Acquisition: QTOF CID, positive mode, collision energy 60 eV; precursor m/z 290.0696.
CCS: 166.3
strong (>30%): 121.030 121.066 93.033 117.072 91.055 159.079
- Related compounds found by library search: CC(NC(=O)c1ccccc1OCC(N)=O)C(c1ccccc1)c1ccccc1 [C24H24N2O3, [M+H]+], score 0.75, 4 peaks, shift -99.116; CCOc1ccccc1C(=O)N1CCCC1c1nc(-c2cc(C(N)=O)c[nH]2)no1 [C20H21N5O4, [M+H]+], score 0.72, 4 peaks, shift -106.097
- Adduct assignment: [M+H]+
- What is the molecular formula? C11H15NO6S
- Give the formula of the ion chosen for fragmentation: C11H16NO6S+
- Which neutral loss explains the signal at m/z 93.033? C5H11NO5S
- Translate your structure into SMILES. COCC(NS(=O)(=O)c1ccccc1OC)C(=O)O
- Assigned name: 3-methoxy-2-(2-methoxybenzenesulfonamido)propanoic acid
